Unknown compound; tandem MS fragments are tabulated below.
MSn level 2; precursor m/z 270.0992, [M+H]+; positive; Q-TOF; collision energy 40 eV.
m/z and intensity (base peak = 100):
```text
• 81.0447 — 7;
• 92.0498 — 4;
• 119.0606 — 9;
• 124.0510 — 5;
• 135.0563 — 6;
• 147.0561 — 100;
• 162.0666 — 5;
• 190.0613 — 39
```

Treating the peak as [M+H]+ leaves a neutral of 270.0992 - 1.0073 = 269.0919 Da.
Accurate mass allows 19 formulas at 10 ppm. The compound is C13H11N5O2 (+2.4 ppm, 11 rings plus double bonds).
Annotated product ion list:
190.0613 C9H8N3O2+, loss of C4H4N2
162.0666 C8H8N3O+, loss of C5H4N2O
147.0561 C8H7N2O+, loss of C5H5N3O
135.0563 C7H7N2O+, loss of C6H5N3O
124.0510 C5H6N3O+, loss of C8H6N2O
119.0606 C7H7N2+, loss of C6H5N3O2
81.0447 C4H5N2+, loss of C9H7N3O2
The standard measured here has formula C13H11N5O2 and structure c12ccc(CNC(=O)c3cnccn3)cc1[nH]c(=O)[nH]2.
